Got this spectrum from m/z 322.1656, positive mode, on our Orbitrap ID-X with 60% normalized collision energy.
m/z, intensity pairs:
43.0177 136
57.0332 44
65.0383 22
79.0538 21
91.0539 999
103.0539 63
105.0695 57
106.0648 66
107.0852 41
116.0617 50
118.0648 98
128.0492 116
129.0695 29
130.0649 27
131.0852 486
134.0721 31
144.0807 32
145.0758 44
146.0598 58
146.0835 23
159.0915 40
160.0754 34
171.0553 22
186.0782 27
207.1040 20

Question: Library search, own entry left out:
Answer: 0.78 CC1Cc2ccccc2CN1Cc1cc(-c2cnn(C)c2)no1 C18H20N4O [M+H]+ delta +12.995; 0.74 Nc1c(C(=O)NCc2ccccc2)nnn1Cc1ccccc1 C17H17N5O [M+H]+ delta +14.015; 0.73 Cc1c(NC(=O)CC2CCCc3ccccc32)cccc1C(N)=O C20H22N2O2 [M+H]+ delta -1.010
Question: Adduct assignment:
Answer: [M+H]+
Question: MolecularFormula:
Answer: C18H19N5O
Question: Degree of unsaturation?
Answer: 12
Question: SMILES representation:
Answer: c1ccccc1Cn1nnc(C(=O)Nc2ccc(C)c(C)c2)c1N
Question: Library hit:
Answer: 5-amino-1-benzyl-N-(3,4-dimethylphenyl)-1H-1,2,3-triazole-4-carboxamide
